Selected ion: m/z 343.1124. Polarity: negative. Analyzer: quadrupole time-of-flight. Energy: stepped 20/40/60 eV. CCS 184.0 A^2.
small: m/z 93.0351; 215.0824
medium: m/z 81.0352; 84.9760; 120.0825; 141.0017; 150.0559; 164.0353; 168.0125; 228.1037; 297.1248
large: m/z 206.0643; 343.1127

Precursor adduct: [M-H]-
Chemical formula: C18H20N2O3S
Proposed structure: Cc1ccc(C(=O)N2CSCC2C(=O)Nc2cccc(C)c2C)o1
